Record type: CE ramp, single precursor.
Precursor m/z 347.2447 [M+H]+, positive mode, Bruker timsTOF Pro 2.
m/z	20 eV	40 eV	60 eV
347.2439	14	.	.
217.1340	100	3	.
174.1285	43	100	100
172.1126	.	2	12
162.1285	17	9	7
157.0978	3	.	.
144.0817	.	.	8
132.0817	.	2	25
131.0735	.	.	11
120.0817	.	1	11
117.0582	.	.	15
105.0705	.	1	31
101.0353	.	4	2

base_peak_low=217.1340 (C13H17N2O+); base_peak_high=174.1285 (C12H16N+)
Q: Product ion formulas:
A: 217.1340 C13H17N2O+, 174.1285 C12H16N+, 172.1126 C12H14N+, 162.1285 C11H16N+, 132.0817 C9H10N+, 131.0735 C9H9N+, 120.0817 C8H10N+, 117.0582 C8H7N+
Q: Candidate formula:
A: C19H30N4O2
Q: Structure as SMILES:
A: CC(C)(C)NC(=O)CNC(=O)NCc1ccc(C)cc1N1CCCC1
